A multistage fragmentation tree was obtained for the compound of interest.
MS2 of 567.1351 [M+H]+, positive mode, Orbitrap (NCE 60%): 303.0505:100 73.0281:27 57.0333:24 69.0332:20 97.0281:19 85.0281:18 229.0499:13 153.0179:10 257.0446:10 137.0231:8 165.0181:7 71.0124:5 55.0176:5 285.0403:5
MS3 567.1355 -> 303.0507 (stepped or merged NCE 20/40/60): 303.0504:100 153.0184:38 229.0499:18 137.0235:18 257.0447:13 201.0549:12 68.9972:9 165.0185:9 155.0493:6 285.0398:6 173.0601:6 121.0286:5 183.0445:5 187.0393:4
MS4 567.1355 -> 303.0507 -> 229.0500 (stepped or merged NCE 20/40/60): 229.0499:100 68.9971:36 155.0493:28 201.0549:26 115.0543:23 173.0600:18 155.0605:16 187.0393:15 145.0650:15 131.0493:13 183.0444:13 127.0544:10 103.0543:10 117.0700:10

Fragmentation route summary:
C25H27O15+ -(C10H16O8)-> C15H11O7+
- State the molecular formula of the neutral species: C25H26O15
- Resolved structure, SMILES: O=c1c(OC2OC(CO)C(O)C2OC2OCC(O)C(O)C2O)c(-c2ccc(O)c(O)c2)oc2cc(O)cc(O)c12
- Record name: Quercetin 3-xylosyl-(1->2)-alpha-L-arabinofuranoside
